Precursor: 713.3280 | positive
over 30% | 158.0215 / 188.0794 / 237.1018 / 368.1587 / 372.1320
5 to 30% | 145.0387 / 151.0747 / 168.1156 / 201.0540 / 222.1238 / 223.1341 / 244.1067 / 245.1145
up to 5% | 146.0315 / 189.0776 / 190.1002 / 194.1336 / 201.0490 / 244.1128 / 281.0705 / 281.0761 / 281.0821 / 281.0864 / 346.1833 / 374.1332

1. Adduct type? [2M+Na]+
2. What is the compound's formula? C18H23N3O4
3. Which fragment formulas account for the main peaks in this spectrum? 368.1587 C18H23N3NaO4+, 244.1067 C11H15N3NaO2+, 222.1238 C11H16N3O2+, 201.0540 C12H9O3+, 188.0794 C8H11N3NaO+, 151.0747 C9H11O2+
4. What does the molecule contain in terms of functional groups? amide; methoxy; benzene ring; piperidine
5. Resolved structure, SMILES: COc1ccc(OC(C)C(=O)N2CCCC(c3nc(C)no3)C2)cc1
6. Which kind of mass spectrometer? Bruker timsTOF Pro 2
7. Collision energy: 60 eV
8. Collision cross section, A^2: 257.4
